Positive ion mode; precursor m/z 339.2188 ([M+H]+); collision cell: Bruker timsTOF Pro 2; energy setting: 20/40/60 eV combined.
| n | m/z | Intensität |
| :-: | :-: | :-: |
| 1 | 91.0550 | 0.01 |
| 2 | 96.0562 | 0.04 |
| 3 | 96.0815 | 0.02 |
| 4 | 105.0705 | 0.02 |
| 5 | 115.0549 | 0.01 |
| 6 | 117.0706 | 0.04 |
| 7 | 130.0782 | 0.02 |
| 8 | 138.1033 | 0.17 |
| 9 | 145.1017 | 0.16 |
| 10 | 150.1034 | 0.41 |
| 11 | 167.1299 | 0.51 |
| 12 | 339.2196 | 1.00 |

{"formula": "C20H26N4O", "smiles": "O=C(Cc1ccc2c(c1)CCCC2)NCc1nnc2n1CCCCC2"}
